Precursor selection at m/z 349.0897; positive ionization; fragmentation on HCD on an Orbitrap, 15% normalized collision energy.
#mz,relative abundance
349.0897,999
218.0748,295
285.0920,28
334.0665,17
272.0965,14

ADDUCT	[M+H]+
FORMULA	C14H16N6OS2
SMILES	C[S+]([O-])c1nncn1Cc1nc(N)c2c3c(sc2n1)CCCC3
